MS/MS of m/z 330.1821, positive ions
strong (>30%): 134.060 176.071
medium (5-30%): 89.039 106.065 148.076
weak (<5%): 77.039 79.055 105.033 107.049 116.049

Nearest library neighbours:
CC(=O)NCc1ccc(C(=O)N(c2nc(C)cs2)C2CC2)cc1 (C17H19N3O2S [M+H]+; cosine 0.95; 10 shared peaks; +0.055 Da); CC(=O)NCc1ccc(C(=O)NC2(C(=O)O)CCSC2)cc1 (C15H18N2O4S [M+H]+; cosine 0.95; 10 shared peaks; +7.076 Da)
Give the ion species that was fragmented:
[M+H]+
Best-fit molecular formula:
C18H23N3O3
From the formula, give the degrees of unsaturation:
9
Molecular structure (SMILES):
C=CCN1CCC(N(C)C(=O)c2ccc(CNC(C)=O)cc2)C1=O
Instrument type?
Bruker timsTOF Pro 2
CE:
40 eV
CCS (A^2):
185.2
